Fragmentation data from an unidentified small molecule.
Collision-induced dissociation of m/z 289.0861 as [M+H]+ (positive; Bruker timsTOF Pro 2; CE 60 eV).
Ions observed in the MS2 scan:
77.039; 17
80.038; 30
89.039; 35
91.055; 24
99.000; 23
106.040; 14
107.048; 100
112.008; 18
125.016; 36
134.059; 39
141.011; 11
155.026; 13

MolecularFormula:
C14H13ClN4O
Deduced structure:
COc1cc(Cl)cc(CNc2cnc3[nH]ncc3c2)c1
Exam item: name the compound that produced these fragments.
N-[(3-chloro-5-methoxyphenyl)methyl]-1H-pyrazolo[3,4-b]pyridin-5-amine
